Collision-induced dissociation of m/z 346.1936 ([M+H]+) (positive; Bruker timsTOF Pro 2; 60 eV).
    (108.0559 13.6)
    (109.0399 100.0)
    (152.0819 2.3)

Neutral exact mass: 345.1853
Possible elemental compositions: C12H24FN9S (+1.1 ppm), C9H25F2N9OS (-2.2 ppm), C19H24FN3O2 (+3.1 ppm); 39 CHNOPSFCl formulas within 10 ppm
Suggest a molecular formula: C19H24FN3O2
Fragment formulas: 109.0399 C5H5N2O+; 108.0559 C5H6N3+
Rings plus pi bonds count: 9
Candidate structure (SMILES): CCC(CC)n1nc(C(=O)N2CCOc3ccc(F)cc3C2)cc1C
